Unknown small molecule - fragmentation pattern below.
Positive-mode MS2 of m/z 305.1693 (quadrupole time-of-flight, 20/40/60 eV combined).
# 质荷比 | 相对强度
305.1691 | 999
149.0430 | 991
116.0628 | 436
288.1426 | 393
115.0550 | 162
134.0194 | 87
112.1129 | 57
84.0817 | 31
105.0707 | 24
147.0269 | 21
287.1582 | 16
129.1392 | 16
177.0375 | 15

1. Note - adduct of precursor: [M+H]+
2. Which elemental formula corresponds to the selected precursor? C17H25N2OS+
3. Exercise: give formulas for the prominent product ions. 288.1426 C17H22NOS+, 149.0430 C9H9S+, 116.0628 C9H8+
4. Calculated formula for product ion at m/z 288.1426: C17H22NOS+
5. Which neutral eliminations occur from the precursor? H3N (ammonia) to 288.1426
6. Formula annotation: C17H24N2OS
7. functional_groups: amide, primary amine, thioether, benzene ring, piperidine
8. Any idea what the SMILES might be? NCCC1CCCCN1C(=O)C1CCSc2ccccc21
